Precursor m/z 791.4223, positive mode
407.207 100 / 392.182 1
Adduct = [2M+Na]+
Formula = C21H28N4O3
Instrument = Bruker timsTOF Pro 2
Collision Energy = 60 eV
Ccs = 286.4
